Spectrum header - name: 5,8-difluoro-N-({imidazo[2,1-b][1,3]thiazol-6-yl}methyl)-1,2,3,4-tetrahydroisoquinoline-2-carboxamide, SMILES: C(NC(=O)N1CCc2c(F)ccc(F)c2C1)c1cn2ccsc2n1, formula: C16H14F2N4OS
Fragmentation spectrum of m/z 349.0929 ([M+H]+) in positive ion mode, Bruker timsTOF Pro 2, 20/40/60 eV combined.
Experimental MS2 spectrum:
(137.017,100) (180.023,52) (111.002,15) (349.094,6) (139.013,5) (170.078,4) (153.051,3) (182.019,3) (178.047,2)
CCS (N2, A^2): 181.1
